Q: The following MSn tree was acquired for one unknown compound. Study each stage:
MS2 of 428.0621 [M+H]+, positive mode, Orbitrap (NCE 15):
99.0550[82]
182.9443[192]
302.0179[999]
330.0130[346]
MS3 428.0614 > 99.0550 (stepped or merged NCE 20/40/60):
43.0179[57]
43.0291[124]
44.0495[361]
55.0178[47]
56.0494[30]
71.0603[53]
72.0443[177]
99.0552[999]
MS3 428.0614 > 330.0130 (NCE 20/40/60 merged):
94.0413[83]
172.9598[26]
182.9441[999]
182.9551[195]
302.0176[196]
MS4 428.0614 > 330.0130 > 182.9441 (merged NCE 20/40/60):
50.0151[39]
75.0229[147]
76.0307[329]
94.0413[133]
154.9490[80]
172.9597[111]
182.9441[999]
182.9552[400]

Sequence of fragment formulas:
C20H19BrN3O3+ -(C16H12BrNO2)-> C4H7N2O+
C20H19BrN3O3+ -(C4H6N2O)-> C16H13BrNO2+ -(C9H9NO)-> C7H4BrO+
formula: C20H18BrN3O3
smiles: Cc1cc(NC(=O)C(Cc2ccccc2)NC(=O)c2ccccc2Br)no1
